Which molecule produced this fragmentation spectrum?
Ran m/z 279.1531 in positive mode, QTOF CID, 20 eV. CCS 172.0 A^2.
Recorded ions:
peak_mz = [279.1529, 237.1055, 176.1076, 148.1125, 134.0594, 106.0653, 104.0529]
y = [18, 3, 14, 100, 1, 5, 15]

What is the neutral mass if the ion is [M+H]+? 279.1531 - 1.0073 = 278.1458 Da.
With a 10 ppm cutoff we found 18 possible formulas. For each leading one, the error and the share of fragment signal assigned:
C15H22N2OS +1.9 ppm, 100%
C10H17F3N6 -3.1 ppm, 78%
C7H18F4N6O -7.2 ppm, 72%
C8H19FN8S +7.5 ppm, 100%
C15H19FN2O2 +9.9 ppm, 89%
Coverage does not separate C15H22N2OS from C8H19FN8S; the formula is C15H22N2OS (+1.9 ppm, RDBE 6).
How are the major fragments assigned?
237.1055 C12H17N2OS+, loss of propene (C3H6)
176.1076 C11H14NO+, loss of C4H9NS
148.1125 C10H14N+, loss of C5H9NOS
106.0653 C7H8N+, loss of C8H15NOS
104.0529 C4H10NS+, loss of C11H13NO
The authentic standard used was 2-{4-[(propan-2-yl)amino]phenyl}-1-(thiomorpholin-4-yl)ethan-1-one, C15H22N2OS, SMILES CC(C)Nc1ccc(CC(=O)N2CCSCC2)cc1.
